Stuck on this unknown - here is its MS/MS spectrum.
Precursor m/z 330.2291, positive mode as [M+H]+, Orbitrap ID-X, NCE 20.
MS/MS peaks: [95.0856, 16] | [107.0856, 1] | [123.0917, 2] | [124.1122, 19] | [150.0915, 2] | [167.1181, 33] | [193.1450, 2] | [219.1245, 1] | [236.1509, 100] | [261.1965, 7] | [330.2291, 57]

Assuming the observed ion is [M+H]+, M is 330.2291 - 1.0073 = 329.2218 Da.
With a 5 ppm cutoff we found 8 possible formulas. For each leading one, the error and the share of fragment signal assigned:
C10H29ClFN9 -0.1 ppm, 55%
C18H27N5O +0.8 ppm, 100%
C18H35NS2 +2.2 ppm, 74%
C15H28FN5O2 -2.7 ppm, 45%
C16H32N3O2P -4.2 ppm, 40%
Fragment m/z 167.1181 (C9H15N2O+) is derivable from C18H27N5O only; C18H35NS2 lacks the atoms for it.
Taking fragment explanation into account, C18H27N5O ranks highest (+0.8 ppm; RDBE 8).
Here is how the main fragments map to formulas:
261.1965 C16H25N2O+, loss of C2H3N3
236.1509 C11H18N5O+, loss of C7H10
167.1181 C9H15N2O+, loss of C9H13N3
124.1122 C8H14N+, loss of C10H14N4O
95.0856 C7H11+, loss of C11H17N5O
Substructures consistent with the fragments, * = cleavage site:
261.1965 *CC1CN(C(=O)NC2CCCC23CC3)CC12CCC2
236.1509 *NC(=O)N1CC(Cn2cnnc2)C2(CCC2)C1
124.1122 *CC1CN(*)CC12CCC2
95.0856 *C1CCCC12CC2
Formula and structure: C18H27N5O; O=C(NC1CCCC12CC2)N1CC(Cn2cnnc2)C2(CCC2)C1
